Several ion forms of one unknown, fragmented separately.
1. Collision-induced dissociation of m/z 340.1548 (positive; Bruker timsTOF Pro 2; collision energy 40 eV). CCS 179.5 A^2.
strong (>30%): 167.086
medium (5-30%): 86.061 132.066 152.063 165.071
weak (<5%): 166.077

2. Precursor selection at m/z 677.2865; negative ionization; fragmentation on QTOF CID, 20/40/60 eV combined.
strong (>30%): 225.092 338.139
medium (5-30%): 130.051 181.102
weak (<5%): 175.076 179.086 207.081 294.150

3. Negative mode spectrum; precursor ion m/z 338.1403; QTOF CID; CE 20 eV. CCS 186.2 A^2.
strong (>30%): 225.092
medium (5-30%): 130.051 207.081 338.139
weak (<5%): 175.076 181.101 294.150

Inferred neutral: 339.1475 from 340.1548 as [M+H]+, 339.1469 from 677.2865 as [2M-H]-, 339.1476 from 338.1403 as [M-H]-
FORMULA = C20H21NO4
FRAGMENTS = from the [M+H]+ precursor, 167.086 C13H11+; 166.077 C13H10+; 165.071 C13H9+; 132.066 C5H10NO3+; 86.061 C4H8NO+
SMILES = O=C(O)C1COCCN1C(=O)CC(c1ccccc1)c1ccccc1
